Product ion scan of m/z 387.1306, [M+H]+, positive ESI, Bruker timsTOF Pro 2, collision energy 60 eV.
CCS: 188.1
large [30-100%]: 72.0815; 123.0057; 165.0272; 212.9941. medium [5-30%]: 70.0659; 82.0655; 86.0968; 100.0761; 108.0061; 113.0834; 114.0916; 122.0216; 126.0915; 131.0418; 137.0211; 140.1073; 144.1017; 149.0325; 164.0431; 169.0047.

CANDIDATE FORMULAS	C13H21F3N4O4S (-0.6 ppm), C13H19ClF4N6O (-3.0 ppm), C10H22F4N4O5S (-3.6 ppm), C18H27ClN2OS2 (-5.2 ppm), C14H28ClN2O4PS (+9.7 ppm); 144 CHNOPSFCl formulas within 10 ppm
FORMULA	C13H21F3N4O4S
PRECURSOR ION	C13H22F3N4O4S+
DIAGNOSTIC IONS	100.0761 = methylene-morpholinium
SMILES	CC1COCC(CO)(CNS(=O)(=O)c2cc(C(F)(F)F)nn2C)N1C
